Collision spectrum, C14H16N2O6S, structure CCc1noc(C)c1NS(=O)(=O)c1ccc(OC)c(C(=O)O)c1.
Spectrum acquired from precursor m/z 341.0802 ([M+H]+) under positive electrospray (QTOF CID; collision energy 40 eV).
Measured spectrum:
mz,intensity,formula
215.0006,3,C8H7O5S+
199.0066,15,C8H7O4S+
167.0347,24,
166.9802,7,C7H3O3S+
151.0397,100,C8H7O3+
136.0164,75,
135.0084,19,C7H3O3+
134.0364,10,C8H6O2+
126.0793,12,C6H10N2O+
125.0713,19,C6H9N2O+
123.0452,9,C7H7O2+
111.0556,3,C5H7N2O+
109.0533,4,C6H7NO+
108.0210,10,C6H4O2+
107.0138,4,C6H3O2+
95.0504,35,C6H7O+
94.0299,4,C5H4NO+
83.0618,5,C4H7N2+
81.0586,3,C5H7N+
CCS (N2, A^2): 173.4
